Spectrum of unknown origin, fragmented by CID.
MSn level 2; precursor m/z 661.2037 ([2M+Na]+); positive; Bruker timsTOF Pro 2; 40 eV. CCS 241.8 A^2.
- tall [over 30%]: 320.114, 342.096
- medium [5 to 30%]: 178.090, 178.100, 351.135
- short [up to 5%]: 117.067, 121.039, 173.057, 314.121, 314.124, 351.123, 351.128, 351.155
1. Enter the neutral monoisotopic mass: 319.1069
2. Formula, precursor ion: C34H26N10NaO4+
3. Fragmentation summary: 342.096 C17H13N5NaO2+
4. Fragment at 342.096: C17H13N5NaO2+
5. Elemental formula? C17H13N5O2
6. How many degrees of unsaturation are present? 14
7. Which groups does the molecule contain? pyridine
8. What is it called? 2-(5-{6-cyclopropyl-3-methyl-[1,2]oxazolo[5,4-b]pyridin-4-yl}-1,2,4-oxadiazol-3-yl)pyridine
9. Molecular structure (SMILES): Cc1noc2nc(C3CC3)cc(-c3nc(-c4ccccn4)no3)c12
